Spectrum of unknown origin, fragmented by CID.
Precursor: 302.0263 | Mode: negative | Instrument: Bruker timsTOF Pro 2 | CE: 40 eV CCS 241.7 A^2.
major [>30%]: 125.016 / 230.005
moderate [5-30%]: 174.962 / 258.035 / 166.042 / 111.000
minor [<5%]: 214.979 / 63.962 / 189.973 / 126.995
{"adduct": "[M-H]-", "formula": "C12H14ClNO4S", "smiles": "O=S(=O)(NC1(C)CCC1)c1cc(Cl)ccc1C(=O)O"}
